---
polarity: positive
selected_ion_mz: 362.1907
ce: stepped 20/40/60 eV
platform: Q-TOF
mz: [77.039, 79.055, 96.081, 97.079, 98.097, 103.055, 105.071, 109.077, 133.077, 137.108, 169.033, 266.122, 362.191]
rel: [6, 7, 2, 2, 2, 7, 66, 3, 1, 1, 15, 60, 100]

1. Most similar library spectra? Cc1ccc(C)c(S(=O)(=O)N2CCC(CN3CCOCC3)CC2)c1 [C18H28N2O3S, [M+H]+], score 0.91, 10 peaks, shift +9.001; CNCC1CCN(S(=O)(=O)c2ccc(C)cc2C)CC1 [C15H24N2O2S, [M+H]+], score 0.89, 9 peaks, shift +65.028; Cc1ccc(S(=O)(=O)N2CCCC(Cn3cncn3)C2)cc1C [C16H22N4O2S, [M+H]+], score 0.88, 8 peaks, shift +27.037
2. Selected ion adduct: [M+H]+
3. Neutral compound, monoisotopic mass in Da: 361.1824
4. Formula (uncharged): C19H27N3O2S
5. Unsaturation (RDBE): 8
6. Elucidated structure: Cc1ccc(S(=O)(=O)N2CCC(Cn3nc(C)cc3C)CC2)c(C)c1
